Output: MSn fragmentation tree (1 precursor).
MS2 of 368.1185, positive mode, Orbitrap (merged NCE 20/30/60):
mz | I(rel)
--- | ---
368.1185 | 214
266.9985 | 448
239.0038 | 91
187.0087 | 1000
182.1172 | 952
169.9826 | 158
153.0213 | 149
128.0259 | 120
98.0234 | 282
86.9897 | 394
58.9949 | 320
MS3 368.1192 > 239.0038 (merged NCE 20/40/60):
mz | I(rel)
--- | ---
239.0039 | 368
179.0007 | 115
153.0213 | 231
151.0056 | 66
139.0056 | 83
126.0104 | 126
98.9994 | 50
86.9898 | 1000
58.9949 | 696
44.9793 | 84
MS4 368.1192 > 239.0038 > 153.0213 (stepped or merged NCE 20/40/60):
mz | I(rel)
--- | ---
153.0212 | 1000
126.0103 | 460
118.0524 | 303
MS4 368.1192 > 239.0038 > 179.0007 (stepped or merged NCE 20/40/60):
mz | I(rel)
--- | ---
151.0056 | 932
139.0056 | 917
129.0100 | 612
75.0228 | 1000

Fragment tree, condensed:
C17H23ClN3O2S+ -(C7H15NO)-> C10H8ClN2OS+ -(C3H2OS)-> C7H6ClN2+
C17H23ClN3O2S+ -(C7H15NO)-> C10H8ClN2OS+ -(C2H4S)-> C8H4ClN2O+
ADDUCT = [M+H]+
FORMULA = C17H22ClN3O2S
SMILES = CCCCCCNC(=O)CC1SC(Nc2ccc(Cl)cc2)=NC1=O
